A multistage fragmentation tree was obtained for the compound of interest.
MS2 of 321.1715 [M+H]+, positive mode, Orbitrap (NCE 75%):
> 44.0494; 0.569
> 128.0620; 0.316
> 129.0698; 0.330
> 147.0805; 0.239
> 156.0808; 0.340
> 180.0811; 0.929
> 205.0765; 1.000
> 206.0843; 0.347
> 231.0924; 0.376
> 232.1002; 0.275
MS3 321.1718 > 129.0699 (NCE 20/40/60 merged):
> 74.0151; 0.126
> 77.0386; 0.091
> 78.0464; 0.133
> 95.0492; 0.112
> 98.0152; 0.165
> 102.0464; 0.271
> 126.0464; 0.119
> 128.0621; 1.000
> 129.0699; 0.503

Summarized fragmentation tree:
C19H21N4O+ -(C9H12N4O)-> C10H9+
What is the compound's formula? C19H20N4O. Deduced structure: NC(=O)c1cccc2cn(-c3ccc(C4CCCNC4)cc3)nc12. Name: Niraparib.
